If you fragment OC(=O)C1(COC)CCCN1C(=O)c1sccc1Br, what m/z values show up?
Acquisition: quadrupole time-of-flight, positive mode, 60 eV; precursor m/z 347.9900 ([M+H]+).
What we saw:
0-5% at m/z 114.092 [C6H12NO+].
5-30% at m/z 81.988 [C4H2S+], 82.066 [C5H8N+], 109.983 [C5H2OS+], 116.934, 160.906 [C4H2BrS+].
30-100% at m/z 188.901 [C5H2BrOS+].
Ion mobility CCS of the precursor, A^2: 224.3
